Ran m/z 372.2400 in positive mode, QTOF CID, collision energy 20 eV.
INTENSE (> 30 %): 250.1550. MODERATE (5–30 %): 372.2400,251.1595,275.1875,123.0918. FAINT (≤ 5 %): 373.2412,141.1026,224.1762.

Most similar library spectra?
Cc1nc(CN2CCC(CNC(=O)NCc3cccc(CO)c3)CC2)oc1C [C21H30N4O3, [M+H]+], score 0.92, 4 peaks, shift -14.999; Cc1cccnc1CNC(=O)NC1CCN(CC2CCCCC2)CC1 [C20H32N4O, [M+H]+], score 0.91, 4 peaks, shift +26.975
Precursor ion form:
[M+H]+
Formulas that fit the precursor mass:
C20H29N5O2 (+1.6 ppm), C16H34FNO7 (+2.1 ppm), C14H31F2N5O4 (-4.5 ppm); 30 CHNOPSFCl formulas within 10 ppm
Which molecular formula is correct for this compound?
C20H29N5O2
Formula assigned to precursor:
C20H30N5O2+
Fragmentation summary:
275.1875 C15H23N4O+, 250.1550 C13H20N3O2+, 123.0918 C7H11N2+
Tentative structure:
Cc1cnccc1CNC(=O)NCC1CCN(Cc2nc(C)c(C)o2)CC1
